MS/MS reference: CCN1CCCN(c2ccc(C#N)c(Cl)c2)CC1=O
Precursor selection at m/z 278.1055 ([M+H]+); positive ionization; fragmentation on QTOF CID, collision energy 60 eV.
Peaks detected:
tall [over 30%]:
135.995; 143.061; 163.006; 179.037
medium [5 to 30%]:
89.039; 100.019; 102.035; 116.050; 117.057; 123.995; 129.045; 142.053; 150.011
short [up to 5%]:
72.082; 90.047; 123.000; 152.014; 165.019; 177.022
CCS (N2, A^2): 169.9
